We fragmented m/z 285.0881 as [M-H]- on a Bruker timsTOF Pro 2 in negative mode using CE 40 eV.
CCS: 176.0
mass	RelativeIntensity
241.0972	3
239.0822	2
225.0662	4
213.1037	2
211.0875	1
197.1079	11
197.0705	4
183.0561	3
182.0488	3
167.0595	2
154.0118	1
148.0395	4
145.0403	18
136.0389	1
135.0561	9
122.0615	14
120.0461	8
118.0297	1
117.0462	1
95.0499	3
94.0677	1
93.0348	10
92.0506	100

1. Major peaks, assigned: 145.0403 C8H5N2O-; 122.0615 C7H8NO-; 92.0506 C6H6N-
2. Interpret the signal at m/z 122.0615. C7H8NO-
3. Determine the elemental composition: C15H14N2O4
4. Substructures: carboxylic acid; amide; pyridine; furan
5. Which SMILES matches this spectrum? Cc1ccncc1C(=O)N1CCc2occc2C1C(=O)O
